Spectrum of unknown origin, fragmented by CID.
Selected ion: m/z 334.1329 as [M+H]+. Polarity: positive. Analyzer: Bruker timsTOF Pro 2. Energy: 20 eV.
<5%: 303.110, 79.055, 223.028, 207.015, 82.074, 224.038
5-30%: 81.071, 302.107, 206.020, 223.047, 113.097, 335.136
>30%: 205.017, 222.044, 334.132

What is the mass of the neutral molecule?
333.1244
Which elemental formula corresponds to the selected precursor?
C17H21ClN3O2+
Fragmentation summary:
302.107 C16H17ClN3O+, 222.044 C10H9ClN3O+, 205.017 C10H6ClN2O+, 113.097 C7H13O+, 81.071 C6H9+
Q: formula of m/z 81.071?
C6H9+
Neutral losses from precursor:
CH4O (methanol) to 302.107
Candidate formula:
C17H20ClN3O2
Unsaturation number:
9
Functional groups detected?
amide, methoxy, benzene ring, pyrazole, aryl chloride
SMILES:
COC1CCC(NC(=O)c2ccn(-c3ccc(Cl)cc3)n2)CC1
